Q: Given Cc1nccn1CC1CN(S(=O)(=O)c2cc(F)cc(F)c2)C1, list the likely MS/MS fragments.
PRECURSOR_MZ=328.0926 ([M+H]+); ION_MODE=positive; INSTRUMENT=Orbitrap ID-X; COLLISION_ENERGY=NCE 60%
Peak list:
41.0387 5 | 67.0417 2 | 68.0495 5 | 82.0652 14 | 83.0605 17 | 95.0606 6 | 96.0684 2 | 111.0243 4 | 121.0764 3 | 123.0920 100 | 131.0307 12 | 141.0263 26 | 176.9825 3
